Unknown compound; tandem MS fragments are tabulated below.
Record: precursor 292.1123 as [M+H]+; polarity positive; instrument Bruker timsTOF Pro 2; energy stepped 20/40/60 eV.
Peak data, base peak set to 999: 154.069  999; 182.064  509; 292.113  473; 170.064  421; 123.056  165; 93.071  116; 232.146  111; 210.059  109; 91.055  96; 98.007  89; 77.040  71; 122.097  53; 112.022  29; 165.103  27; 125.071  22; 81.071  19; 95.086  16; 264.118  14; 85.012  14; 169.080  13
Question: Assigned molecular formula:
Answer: C14H17N3O2S
Question: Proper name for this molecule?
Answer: 3-[(3-cyclopropyl-1,2,4-oxadiazol-5-yl)methyl]-2H,3H,4H,5H,6H,7H,8H-cyclohepta[d][1,3]thiazol-2-one
Question: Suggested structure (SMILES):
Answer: O=c1sc2c(n1Cc1nc(C3CC3)no1)CCCCC2
